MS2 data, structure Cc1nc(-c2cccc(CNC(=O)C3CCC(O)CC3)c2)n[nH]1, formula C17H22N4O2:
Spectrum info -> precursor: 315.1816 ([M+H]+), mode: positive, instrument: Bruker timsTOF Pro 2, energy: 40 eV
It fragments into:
strong (>30%): 172.088 [C10H10N3+]
medium (5-30%): 103.056 116.050 [C8H6N+] 118.066 [C8H8N+] 160.088 [C9H10N3+] 297.174 [C17H21N4O+]
CCS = 170.1
